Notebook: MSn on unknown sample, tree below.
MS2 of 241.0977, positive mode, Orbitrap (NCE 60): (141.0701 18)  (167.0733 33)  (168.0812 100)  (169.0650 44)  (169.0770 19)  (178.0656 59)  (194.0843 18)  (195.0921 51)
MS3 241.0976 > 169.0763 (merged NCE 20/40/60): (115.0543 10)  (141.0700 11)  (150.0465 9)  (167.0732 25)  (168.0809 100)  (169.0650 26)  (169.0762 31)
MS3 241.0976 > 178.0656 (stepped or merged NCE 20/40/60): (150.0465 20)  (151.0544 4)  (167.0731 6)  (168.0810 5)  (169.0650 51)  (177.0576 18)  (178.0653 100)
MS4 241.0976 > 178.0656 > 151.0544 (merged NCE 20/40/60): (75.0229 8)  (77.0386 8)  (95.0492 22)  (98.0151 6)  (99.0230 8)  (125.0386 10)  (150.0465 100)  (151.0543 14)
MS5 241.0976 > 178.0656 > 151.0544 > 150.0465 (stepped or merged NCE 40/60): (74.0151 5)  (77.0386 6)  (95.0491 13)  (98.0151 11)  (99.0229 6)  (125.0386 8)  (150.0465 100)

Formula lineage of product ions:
C14H13N2O2+ -(CH5NO2)-> C13H8N+ -(CHN)-> C12H7+ -(H)-> C12H6+
adduct	[M+H]+
formula	C14H12N2O2
smiles	c1(C(=O)O)cccc(C=Cc2ccc(N)cc2)n1
